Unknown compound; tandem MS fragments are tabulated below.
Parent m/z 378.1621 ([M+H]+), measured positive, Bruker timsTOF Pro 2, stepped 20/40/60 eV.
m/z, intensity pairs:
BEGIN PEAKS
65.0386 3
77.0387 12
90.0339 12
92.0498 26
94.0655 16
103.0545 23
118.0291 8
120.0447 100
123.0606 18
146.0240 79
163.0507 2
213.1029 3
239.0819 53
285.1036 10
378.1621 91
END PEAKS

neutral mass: 377.1540
precursor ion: C22H21FN3O2+
diagnostic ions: 77.0387 = phenyl
formula: C22H20FN3O2
rdbe: 14
smiles: O=C(Nc1ccccc1)Nc1ccc(C(=O)NCCc2cccc(F)c2)cc1
name: N-[2-(3-fluorophenyl)ethyl]-4-[(phenylcarbamoyl)amino]benzamide
